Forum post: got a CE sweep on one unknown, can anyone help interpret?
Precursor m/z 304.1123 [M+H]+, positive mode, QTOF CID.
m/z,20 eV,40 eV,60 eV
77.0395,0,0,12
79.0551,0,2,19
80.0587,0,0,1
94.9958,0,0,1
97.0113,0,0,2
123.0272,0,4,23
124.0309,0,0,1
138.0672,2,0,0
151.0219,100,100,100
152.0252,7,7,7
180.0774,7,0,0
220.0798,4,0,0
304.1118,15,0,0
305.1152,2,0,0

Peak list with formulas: 151.0219 C8H7OS+; 123.0272 C7H7S+
What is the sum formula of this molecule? C15H17N3O2S
Enter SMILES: Cc1nc(C2CCCN2C(=O)c2cc3c(s2)CCC3)no1
Title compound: 3-(1-{4H,5H,6H-cyclopenta[b]thiophene-2-carbonyl}pyrrolidin-2-yl)-5-methyl-1,2,4-oxadiazole
